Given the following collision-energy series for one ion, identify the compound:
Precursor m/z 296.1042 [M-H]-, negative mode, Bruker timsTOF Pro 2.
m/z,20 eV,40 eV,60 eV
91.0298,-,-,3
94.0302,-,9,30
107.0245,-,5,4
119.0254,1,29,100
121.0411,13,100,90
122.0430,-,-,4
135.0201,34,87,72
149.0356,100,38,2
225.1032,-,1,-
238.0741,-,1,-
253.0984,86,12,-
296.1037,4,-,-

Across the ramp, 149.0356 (C7H5N2O2-) is the base peak at the low end and 119.0254 (C6H3N2O-) at the high end.
What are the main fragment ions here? 149.0356 C7H5N2O2-; 135.0201 C6H3N2O2-; 121.0411 C6H5N2O-; 119.0254 C6H3N2O-
Assigned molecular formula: C16H15N3O3
Putative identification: N-(3-ethylphenyl)-2-{2-oxo-2H,3H-[1,3]oxazolo[4,5-b]pyridin-3-yl}acetamide
SMILES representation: CCc1cccc(NC(=O)Cn2c(=O)oc3cccnc32)c1
